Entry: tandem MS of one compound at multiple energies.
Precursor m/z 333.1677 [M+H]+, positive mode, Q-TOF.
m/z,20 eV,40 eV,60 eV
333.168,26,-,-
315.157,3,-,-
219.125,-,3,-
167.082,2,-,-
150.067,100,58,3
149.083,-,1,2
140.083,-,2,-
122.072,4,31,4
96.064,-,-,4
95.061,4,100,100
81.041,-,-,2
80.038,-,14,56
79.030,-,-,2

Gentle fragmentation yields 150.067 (C7H8N3O+) as the main ion, while stronger fragmentation makes 95.061 (C5H7N2+) the main ion.
Q: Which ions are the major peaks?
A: 150.067 C7H8N3O+, 122.072 C6H8N3+, 95.061 C5H7N2+, 80.038 C4H4N2+
Q: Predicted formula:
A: C15H20N6O3
Q: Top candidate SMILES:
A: CN(C)c1cnc(C(=O)NC2COCC2Oc2cnn(C)c2)cn1
